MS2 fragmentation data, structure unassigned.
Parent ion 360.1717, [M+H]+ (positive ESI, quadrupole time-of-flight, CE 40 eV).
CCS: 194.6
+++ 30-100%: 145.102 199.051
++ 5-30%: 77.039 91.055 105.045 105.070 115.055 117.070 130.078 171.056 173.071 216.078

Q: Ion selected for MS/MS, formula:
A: C22H22N3O2+
Q: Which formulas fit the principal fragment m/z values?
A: 199.051 C11H7N2O2+; 145.102 C11H13+; 117.070 C9H9+
Q: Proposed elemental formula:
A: C22H21N3O2
Q: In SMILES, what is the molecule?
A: CC1(C)CC(NC(=O)c2ccc(=O)n(-c3ccccc3)n2)c2ccccc21
